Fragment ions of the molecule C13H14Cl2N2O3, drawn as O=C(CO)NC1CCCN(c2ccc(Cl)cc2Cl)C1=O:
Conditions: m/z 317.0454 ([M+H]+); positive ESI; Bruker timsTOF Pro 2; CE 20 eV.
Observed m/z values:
strong (>30%): 259.0405 317.0463
medium (5-30%): 214.0192 269.0249 299.0362
weak (<5%): 241.0304
CCS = 168.1
